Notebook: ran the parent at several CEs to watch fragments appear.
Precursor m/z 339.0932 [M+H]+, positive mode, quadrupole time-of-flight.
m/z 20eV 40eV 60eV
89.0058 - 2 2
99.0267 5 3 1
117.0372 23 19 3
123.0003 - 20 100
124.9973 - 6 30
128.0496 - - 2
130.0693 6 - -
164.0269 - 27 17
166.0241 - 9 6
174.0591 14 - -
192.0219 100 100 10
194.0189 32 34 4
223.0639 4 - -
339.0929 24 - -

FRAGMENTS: 192.0219 C10H7ClNO+; 174.0591 C7H12NO2S+; 164.0269 C9H7ClN+; 117.0372 C5H9OS+
FORMULA: C16H19ClN2O2S
NAME: 3-chloro-N,1-dimethyl-N-(1-oxo-1lambda4-thian-4-yl)-1H-indole-2-carboxamide
SMILES: CN(C(=O)c1c(Cl)c2ccccc2n1C)C1CCS(=O)CC1
